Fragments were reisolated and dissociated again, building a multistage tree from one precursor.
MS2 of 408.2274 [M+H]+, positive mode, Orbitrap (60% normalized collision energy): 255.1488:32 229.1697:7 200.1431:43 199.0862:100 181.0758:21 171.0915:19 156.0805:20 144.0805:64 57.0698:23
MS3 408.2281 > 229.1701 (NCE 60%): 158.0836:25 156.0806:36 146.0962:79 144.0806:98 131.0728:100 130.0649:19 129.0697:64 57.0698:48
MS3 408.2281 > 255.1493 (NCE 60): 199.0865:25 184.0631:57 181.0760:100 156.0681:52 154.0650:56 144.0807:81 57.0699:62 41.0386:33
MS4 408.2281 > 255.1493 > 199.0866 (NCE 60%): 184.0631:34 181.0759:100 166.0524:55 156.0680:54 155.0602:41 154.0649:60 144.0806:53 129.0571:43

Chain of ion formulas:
C24H30N3O3+ -(C9H9NO3)-> C15H21N2+
C24H30N3O3+ -(C8H11NO2)-> C16H19N2O+ -(C4H8)-> C12H11N2O+
Q: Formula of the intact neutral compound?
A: C24H29N3O3
Q: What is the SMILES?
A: COc1ccc(OC)c(NC(=O)N2CCc3cn(CC(C)C)c4cccc(c34)C2)c1
